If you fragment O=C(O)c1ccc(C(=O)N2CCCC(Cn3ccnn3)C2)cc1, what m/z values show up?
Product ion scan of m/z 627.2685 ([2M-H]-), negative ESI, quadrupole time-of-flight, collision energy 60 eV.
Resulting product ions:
Masse 77.040, Int. 8 / Masse 107.061, Int. 7 / Masse 108.082, Int. 35 / Masse 119.050, Int. 26 / Masse 120.046, Int. 13 / Masse 121.077, Int. 5 / Masse 135.093, Int. 14 / Masse 144.045, Int. 20 / Masse 146.061, Int. 23 / Masse 163.087, Int. 10 / Masse 188.108, Int. 8 / Masse 212.108, Int. 9 / Masse 225.105, Int. 5 / Masse 239.119, Int. 9 / Masse 241.135, Int. 100 / Masse 313.132, Int. 72
CCS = 246.8
